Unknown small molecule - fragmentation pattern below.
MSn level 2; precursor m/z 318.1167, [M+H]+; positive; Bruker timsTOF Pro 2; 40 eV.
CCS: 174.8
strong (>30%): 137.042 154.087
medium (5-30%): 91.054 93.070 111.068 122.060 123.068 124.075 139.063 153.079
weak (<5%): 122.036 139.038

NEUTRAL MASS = 317.1086
FRAGMENTS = 154.087 C8H12NO2+, 153.079 C8H11NO2+, 139.063 C7H9NO2+, 137.042 C8H9S+, 124.075 C7H10NO+, 122.060 C7H8NO+, 111.068 C6H9NO+, 93.070 C7H9+
FORMULA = C17H19NO3S
NAME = N-(3,5-dimethoxyphenyl)-2-[(4-methylphenyl)sulfanyl]acetamide
SMILES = COc1cc(NC(=O)CSc2ccc(C)cc2)cc(OC)c1
